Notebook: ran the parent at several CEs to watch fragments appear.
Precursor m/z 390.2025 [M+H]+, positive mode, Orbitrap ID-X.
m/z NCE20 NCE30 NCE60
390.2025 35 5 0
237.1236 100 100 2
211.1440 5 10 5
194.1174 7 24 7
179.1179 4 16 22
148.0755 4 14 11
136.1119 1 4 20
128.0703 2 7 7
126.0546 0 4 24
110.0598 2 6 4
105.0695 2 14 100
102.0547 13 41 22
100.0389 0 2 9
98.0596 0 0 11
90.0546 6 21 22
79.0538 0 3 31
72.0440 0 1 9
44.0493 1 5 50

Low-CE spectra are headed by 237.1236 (C12H17N2O3+); high-CE spectra are headed by 105.0695 (C8H9+).
Note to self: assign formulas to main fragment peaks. 237.1236 C12H17N2O3+; 211.1440 C11H19N2O2+; 194.1174 C11H16NO2+; 179.1179 C10H15N2O+; 148.0755 C9H10NO+; 136.1119 C9H14N+; 126.0546 C6H8NO2+; 105.0695 C8H9+. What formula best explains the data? C20H27N3O5. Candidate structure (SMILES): COc1cccc(NC(=O)N2C3CCC2CC2(C3)CN(C)C(=O)CO2)c1OC.
